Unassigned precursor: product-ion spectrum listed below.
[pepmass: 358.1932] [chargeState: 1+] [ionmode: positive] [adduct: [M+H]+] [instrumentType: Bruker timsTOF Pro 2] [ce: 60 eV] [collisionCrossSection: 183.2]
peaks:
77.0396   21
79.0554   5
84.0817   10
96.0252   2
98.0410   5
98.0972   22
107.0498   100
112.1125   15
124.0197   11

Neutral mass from [M+H]+: 358.1932 - 1.0073 = 357.1859 Da.
Accurate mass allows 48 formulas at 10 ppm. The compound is C20H24FN3O2 (+1.9 ppm, 10 rings plus double bonds).
Main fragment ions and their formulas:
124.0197 C6H3FNO+, loss of C14H22N2O
112.1125 C7H14N+, loss of C13H11FN2O2
98.0972 C6H12N+, loss of C14H13FN2O2
98.0410 C5H5FN+, loss of C15H20N2O2
84.0817 C5H10N+, loss of C15H15FN2O2
Bond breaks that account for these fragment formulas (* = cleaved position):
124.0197 *C(=O)c1ccncc1F
112.1125 *CC1CCCN1CC
98.0972 *C1CCCN1CC
98.0410 *c1ccncc1F
So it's CCN1CCCC1CN(Cc1ccc(O)cc1)C(=O)c1ccncc1F, which fits C20H24FN3O2.
Configuration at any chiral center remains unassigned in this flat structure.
